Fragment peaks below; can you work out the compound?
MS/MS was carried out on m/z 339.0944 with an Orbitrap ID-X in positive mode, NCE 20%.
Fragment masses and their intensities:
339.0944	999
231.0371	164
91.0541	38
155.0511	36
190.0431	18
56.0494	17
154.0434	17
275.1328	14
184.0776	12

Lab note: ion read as [M+H]+, so M = 339.0944 - 1.0073 = 338.0871 Da.
A 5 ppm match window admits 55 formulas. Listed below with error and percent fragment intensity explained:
C14H18N4O2S2 0.0 ppm, 100%
C13H20ClFN2O3S +1.2 ppm, 100%
C12H20FN2O4PS +1.7 ppm, 100%
C16H13F3N2O3 -2.1 ppm, 95%
Tied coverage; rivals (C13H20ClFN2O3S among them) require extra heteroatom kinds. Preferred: C14H18N4O2S2, 0.0 ppm, RDBE 8.
Peak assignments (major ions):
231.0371 C7H11N4OS2+, loss of C7H8O
155.0511 C6H9N3S+, loss of C8H10NO2S
91.0541 C7H7+, loss of C7H12N4O2S2; benzyl/tropylium
Fragment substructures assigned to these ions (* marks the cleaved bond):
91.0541 *Cc1ccccc1
Pretty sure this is Cc1nsc(N(C)C2CN(S(=O)(=O)Cc3ccccc3)C2)n1 - formula checks out as C14H18N4O2S2.
